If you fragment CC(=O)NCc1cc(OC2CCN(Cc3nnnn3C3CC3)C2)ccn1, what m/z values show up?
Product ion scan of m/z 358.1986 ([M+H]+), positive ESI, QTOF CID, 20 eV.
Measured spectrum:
95.061=104
136.088=22
164.119=999
167.082=207
192.125=845
248.140=192
358.199=774
